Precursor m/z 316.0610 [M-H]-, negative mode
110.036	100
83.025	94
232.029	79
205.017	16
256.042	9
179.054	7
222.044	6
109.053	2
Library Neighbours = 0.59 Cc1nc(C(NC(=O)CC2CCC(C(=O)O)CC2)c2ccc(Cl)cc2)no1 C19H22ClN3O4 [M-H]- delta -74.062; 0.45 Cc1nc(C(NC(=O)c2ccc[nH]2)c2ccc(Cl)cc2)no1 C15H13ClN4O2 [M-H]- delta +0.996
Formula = C14H12ClN5O2
Smiles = Cc1nc(C(NC(=O)c2cc[nH]n2)c2ccc(Cl)cc2)no1
Name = N-[(4-chlorophenyl)(5-methyl-1,2,4-oxadiazol-3-yl)methyl]-1H-pyrazole-3-carboxamide
Instrument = Bruker timsTOF Pro 2
Collision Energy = 20 eV
Ccs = 171.3
